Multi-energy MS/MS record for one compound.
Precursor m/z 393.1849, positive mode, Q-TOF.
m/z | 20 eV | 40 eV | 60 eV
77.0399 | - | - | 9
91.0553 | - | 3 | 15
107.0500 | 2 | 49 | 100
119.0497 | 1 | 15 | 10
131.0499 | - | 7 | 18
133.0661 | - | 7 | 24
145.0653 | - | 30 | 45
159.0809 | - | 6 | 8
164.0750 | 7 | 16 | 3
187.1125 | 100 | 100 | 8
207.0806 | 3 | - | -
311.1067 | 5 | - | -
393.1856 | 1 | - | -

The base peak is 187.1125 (C13H15O+) when the collision energy is low and 107.0500 (C7H7O+) when it is high.
- Name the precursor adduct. [M+H]+
- Fragment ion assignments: 187.1125 C13H15O+; 164.0750 C6H14NO2S+; 145.0653 C10H9O+; 133.0661 C9H9O+; 131.0499 C9H7O+; 119.0497 C8H7O+; 107.0500 C7H7O+; 91.0553 C7H7+
- Chemical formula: C20H28N2O4S
- Propose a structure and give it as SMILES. CC1CCS(=O)(=O)CCN1C(=O)NC1CC2(CCCC2)Oc2ccccc21
